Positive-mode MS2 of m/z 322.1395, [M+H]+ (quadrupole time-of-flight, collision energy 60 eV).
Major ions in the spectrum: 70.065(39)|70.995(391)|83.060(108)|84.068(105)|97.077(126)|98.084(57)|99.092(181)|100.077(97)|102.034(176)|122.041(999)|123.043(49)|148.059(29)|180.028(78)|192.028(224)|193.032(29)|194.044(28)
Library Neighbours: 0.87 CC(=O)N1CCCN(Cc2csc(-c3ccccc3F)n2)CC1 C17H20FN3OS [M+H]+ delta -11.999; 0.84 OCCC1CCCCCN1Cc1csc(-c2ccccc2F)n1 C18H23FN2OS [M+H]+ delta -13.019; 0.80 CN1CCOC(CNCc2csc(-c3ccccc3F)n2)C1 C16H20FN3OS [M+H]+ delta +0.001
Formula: C16H20FN3OS
Smiles: OCCN1CCN(Cc2csc(-c3ccccc3F)n2)CC1
